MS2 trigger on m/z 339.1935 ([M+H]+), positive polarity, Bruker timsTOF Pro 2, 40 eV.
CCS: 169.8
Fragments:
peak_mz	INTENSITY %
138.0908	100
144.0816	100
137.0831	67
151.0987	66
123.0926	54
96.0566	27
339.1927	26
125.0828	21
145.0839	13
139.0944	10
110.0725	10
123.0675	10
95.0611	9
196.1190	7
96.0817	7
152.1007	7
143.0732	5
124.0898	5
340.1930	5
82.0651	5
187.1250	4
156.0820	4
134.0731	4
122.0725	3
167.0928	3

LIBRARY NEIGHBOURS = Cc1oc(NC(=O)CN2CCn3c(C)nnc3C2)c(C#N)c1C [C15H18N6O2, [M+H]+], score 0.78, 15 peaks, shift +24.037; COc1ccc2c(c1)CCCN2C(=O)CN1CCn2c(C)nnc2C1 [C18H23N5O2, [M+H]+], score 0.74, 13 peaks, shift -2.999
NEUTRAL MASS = 338.1855
CANDIDATE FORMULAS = C10H24ClFN10 (+1.3 ppm), C18H22N6O (+2.1 ppm), C17H26N2O5 (+6.1 ppm); 35 CHNOPSFCl formulas within 10 ppm
FORMULA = C18H22N6O
SMILES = C(Cc1c[nH]c2ccccc12)NC(=O)CN1CCn2c(C)nnc2C1
